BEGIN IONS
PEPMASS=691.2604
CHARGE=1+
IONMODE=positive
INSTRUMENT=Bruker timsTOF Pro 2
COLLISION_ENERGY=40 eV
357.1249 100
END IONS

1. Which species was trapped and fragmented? [2M+Na]+
2. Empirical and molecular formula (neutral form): C17H22N2O3S
3. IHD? 8
